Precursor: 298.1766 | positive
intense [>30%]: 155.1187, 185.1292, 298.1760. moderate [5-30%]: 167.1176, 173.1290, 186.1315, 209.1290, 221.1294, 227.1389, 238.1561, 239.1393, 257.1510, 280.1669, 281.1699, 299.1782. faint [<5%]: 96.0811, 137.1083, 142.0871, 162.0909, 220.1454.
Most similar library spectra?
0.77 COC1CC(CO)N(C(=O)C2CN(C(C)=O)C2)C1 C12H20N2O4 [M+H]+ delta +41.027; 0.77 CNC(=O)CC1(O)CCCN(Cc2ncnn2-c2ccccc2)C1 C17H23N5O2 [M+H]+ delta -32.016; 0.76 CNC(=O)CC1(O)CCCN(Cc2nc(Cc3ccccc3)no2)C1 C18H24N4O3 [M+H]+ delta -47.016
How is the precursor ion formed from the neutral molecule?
[M+H]+
Candidate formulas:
C14H23N3O4 (+1.6 ppm), C15H19N7 (-2.9 ppm), C12H28FN3S2 (-5.2 ppm), C11H27N3O4S (-9.8 ppm); 19 CHNOPSFCl formulas within 10 ppm
Q: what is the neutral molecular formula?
C14H23N3O4
Best-matching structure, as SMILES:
CNC(=O)CC1(O)CCCN(C(=O)C2CN(C(C)=O)C2)C1
Instrument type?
Bruker timsTOF Pro 2
Which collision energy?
20 eV
CCS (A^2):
158.5
